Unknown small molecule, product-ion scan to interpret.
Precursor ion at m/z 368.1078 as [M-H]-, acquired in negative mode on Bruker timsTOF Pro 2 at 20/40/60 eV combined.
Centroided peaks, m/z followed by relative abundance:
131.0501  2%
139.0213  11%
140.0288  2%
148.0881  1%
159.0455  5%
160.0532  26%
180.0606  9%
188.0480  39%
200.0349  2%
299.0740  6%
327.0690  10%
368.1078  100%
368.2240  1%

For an [M-H]- ion, the uncharged species has mass 368.1078 + 1.0073 = 369.1151 Da.
Got 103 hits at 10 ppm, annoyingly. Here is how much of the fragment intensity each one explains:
C12H19N9OS2 -0.9 ppm, 100%
C19H19N3O3S +1.0 ppm, 100%
C16H20FN3O4S -2.1 ppm, 100%
C14H20ClN7OS +3.3 ppm, 100%
C17H24NO4PS -3.5 ppm, 100%
No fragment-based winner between C19H19N3O3S and C12H19N9OS2; C19H19N3O3S is assigned (+1.0 ppm, RDBE 12).
Breaking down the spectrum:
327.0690 C16H13N3O3S-, loss of C3H5
180.0606 C8H10N3S-, loss of C11H8O3
159.0455 C10H7O2-, loss of C9H11N3OS
Fragment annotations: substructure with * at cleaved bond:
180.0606 *Sc1nnc(C2CC2)n1CC=C
159.0455 *c1ccc2c(*)cc(=O)oc2c1C
Final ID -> C=CCn1c(SCc2cc(=O)oc3c(C)c(O)ccc23)nnc1C1CC1 | C19H19N3O3S
